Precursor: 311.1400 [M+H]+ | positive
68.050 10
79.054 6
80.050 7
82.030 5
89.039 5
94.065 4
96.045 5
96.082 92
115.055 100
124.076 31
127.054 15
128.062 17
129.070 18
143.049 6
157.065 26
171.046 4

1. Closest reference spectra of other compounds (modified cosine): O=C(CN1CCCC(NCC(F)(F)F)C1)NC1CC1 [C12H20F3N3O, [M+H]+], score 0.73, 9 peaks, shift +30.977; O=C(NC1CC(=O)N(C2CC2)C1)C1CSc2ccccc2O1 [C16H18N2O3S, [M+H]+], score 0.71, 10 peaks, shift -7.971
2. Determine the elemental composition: C18H18N2O3
3. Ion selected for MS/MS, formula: C18H19N2O3+
4. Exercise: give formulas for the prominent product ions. 129.070 C10H9+; 128.062 C10H8+; 124.076 C7H10NO+; 115.055 C9H7+; 96.082 C6H10N+
5. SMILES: O=C(NC1CC(=O)N(C2CC2)C1)c1cccc(-c2ccoc2)c1
6. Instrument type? Bruker timsTOF Pro 2
7. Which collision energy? 60 eV
8. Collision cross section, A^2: 178.6
